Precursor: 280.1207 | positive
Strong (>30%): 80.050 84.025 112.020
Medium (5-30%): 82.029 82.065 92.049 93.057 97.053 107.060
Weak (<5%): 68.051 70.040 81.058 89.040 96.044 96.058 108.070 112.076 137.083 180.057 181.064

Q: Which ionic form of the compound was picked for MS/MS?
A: [M+H]+
Q: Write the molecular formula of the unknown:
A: C12H14FN5O2
Q: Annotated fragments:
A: 112.020 C5H3FNO+; 84.025 C4H3FN+; 82.065 C5H8N+
Q: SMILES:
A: COC1CN(C(=O)c2cc(F)c[nH]2)CC1c1c[nH]nn1
Q: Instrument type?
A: Bruker timsTOF Pro 2
Q: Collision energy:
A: 60 eV
Q: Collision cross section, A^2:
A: 160.4
